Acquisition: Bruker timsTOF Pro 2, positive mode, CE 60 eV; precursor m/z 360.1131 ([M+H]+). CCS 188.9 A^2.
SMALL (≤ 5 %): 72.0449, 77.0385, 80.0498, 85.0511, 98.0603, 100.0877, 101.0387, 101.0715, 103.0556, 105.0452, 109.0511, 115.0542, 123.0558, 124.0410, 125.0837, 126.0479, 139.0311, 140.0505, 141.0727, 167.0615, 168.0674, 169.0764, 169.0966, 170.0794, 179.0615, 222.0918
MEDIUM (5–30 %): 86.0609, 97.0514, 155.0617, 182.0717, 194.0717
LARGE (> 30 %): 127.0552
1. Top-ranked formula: C16H17N5O3S
2. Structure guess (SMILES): CN(C)C(=O)Cn1cnc(NS(=O)(=O)c2ccc3ccccc3c2)n1
3. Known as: N,N-dimethyl-2-[3-(naphthalene-2-sulfonamido)-1H-1,2,4-triazol-1-yl]acetamide
